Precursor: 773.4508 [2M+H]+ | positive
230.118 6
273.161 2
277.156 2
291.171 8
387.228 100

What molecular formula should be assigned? C22H30N2O4. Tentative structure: C1CCCCC1C(=O)Nc1cccc(C(=O)N2CCOC3(CCOCC3)C2)c1. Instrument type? Bruker timsTOF Pro 2. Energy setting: 40 eV. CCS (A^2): 279.2.
